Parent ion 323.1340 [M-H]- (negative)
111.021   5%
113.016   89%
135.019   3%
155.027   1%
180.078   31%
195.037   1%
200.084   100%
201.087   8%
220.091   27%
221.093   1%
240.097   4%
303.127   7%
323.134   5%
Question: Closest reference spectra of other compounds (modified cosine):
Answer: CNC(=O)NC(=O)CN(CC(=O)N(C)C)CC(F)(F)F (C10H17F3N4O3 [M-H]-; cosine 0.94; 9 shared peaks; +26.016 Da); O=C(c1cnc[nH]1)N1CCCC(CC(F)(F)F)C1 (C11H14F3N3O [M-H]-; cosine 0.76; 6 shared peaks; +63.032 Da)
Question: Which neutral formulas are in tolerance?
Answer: C14H23ClF2N2O2 (-1.0 ppm), C12H19F3N4O3 (+1.1 ppm), C10H21F5N4S (+1.8 ppm), C13H24O9 (-2.3 ppm), C16H27Cl2FO (-3.2 ppm); 42 CHNOPSFCl formulas within 10 ppm
Question: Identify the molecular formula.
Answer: C12H19F3N4O3
Question: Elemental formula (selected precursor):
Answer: C12H18F3N4O3-
Question: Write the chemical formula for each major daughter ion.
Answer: 303.127 C12H17F2N4O3-, 240.097 C8H13F3N3O2-, 220.091 C8H12F2N3O2-, 200.084 C8H11FN3O2-, 180.078 C8H10N3O2-, 135.019 C6H3N2O2-
Question: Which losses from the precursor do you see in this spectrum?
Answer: FH (hydrogen fluoride) to 303.127
Question: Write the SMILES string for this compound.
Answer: CN(C)C(=O)CN(CC(=O)NC(=O)NC1CC1)CC(F)(F)F
Question: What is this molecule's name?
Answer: 2-({2-[(cyclopropylcarbamoyl)amino]-2-oxoethyl}(2,2,2-trifluoroethyl)amino)-N,N-dimethylacetamide
Question: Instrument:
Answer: Bruker timsTOF Pro 2
Question: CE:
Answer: 20 eV
Question: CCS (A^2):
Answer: 172.6
